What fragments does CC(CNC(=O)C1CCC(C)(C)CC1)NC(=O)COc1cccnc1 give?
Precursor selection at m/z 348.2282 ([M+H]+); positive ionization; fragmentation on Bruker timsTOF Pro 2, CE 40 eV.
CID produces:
69.071:36%;84.045:2%;96.045:57%;98.084:6%;99.069:24%;
108.045:7%;111.117:48%;115.087:2%;135.056:16%;136.040:7%;
192.114:7%;193.098:100%;195.186:2%;196.170:10%;210.124:21%
Ion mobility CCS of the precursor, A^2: 189.2
